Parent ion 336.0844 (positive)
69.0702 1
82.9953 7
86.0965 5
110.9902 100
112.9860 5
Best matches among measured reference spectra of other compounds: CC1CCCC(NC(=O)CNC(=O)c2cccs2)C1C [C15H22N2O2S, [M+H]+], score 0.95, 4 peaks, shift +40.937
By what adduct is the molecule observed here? [M+H]+
Provide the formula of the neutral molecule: C15H17N3O2S2
The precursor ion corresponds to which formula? C15H18N3O2S2+
Translate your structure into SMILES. CC1CCCN1C(=O)Cc1csc(NC(=O)c2cccs2)n1
Which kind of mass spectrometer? Bruker timsTOF Pro 2
Which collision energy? 60 eV
CCS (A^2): 181.1
